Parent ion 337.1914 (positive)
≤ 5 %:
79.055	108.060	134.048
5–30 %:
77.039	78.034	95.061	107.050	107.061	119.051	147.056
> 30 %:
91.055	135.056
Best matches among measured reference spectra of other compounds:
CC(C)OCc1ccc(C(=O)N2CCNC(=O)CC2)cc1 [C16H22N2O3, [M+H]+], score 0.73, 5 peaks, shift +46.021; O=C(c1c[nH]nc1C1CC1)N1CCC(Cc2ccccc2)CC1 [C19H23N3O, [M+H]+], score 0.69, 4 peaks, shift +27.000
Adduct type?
[M+H]+
Formula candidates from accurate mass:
C14H24N8S (-1.0 ppm), C21H24N2O2 (+1.0 ppm), C13H25F5N2O2 (+1.5 ppm), C16H30FO4P (-7.3 ppm), C17H20N8 (+9.0 ppm); 32 CHNOPSFCl formulas within 10 ppm
What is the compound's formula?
C21H24N2O2
Assigned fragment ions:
135.056 C7H7N2O+, 119.051 C8H7O+, 107.061 C6H7N2+, 107.050 C7H7O+, 95.061 C5H7N2+, 91.055 C7H7+, 78.034 C5H4N+, 77.039 C6H5+
Predicted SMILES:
O=C(C1Cc2ccccc2O1)N(CC1CCCCC1)c1ccccn1
Title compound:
N-(cyclohexylmethyl)-N-(pyridin-2-yl)-2,3-dihydro-1-benzofuran-2-carboxamide
Instrument:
Bruker timsTOF Pro 2
CE:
60 eV
Collision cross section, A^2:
186.5
